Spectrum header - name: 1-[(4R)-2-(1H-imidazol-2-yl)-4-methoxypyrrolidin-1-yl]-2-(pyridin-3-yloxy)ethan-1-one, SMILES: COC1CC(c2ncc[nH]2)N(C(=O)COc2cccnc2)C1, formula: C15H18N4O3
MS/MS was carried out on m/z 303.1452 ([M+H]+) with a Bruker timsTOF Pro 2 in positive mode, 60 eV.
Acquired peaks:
119.061 100 C7H7N2+
96.045 77 C5H6NO+
78.034 69 C5H4N+
81.045 38 C4H5N2+
95.061 20 C5H7N2+
80.050 20 C5H6N+
109.040 20
68.050 13 C4H6N+
CCS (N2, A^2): 164.7
